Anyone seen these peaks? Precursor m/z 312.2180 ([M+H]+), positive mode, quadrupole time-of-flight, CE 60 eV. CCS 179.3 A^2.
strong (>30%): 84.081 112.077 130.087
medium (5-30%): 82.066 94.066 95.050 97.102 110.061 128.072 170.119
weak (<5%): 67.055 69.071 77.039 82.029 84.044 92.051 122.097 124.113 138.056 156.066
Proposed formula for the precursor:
C17H30NO4+
Fragment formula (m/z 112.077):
C6H10NO+
Notable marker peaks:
84.081 = tetrahydropyridinium (piperidine type)
Composition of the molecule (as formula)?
C17H29NO4
DBE:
4
In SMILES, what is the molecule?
CCC(OC1CCCC(C)C1)C(=O)N1CCC(C(=O)O)CC1
